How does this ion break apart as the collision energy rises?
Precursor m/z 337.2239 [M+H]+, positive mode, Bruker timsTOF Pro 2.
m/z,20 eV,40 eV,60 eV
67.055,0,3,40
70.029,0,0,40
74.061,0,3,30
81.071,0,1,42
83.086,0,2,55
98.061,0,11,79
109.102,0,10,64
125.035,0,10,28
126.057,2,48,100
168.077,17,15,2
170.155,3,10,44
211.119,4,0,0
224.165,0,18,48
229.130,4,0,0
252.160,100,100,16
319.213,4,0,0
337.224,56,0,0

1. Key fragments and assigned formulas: 224.165 C13H22NO2+; 170.155 C10H20NO+; 168.077 C7H10N3O2+; 126.057 C6H8NO2+; 125.035 C5H5N2O2+; 109.102 C8H13+; 98.061 C5H8NO+; 83.086 C6H11+
2. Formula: C17H28N4O3
3. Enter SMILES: CN(C)c1noc(CCC(=O)N2CCOC(C3CCCCC3)C2)n1
